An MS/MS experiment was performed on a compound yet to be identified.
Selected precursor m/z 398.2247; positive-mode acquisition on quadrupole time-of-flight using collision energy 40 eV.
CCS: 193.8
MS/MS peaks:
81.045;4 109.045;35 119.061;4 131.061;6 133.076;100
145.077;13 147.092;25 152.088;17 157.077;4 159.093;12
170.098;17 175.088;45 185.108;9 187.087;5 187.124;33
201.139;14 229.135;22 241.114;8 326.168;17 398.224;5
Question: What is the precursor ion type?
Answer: [M+H]+
Question: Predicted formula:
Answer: C23H28FN3O2
Question: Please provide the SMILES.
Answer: O=C(C1C2CCC1(c1ccnn1C1CCC1)C2)N(CCO)Cc1cccc(F)c1
